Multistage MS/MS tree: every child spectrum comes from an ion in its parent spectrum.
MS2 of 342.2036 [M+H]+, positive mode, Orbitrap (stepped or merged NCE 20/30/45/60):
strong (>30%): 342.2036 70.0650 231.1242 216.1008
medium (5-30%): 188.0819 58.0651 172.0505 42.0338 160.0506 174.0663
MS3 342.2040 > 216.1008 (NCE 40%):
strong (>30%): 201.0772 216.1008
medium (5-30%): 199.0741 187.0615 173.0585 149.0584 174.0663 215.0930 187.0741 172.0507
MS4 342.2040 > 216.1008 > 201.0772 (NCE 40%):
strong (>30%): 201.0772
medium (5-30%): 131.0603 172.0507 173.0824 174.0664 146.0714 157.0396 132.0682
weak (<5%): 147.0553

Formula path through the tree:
C17H24N7O+ -(C6H12N3)-> C11H12N4O+ -(CH3)-> C10H9N4O+
Question: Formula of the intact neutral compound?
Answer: C17H23N7O
Question: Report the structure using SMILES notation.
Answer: CC(C)c1n[nH]c(CN2CCN(c3cccc4[nH]c(=O)[nH]c34)CC2)n1
